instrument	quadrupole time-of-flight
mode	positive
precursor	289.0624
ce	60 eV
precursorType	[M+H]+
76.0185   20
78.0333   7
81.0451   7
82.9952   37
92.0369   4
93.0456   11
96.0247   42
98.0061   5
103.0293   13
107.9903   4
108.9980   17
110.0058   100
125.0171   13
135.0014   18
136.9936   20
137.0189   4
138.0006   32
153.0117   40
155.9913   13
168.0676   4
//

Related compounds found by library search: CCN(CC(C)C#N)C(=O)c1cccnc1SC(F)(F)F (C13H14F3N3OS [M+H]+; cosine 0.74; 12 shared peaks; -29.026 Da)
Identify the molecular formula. C12H11F3N2OS
Key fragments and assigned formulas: 153.0117 C6H5N2OS+; 138.0006 C6H4NOS+; 135.0014 C6H3N2S+; 110.0058 C5H4NS+; 76.0185 C5H2N+
Degrees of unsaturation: 7
SMILES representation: O=C(NC1CC=CC1)c1cccnc1SC(F)(F)F
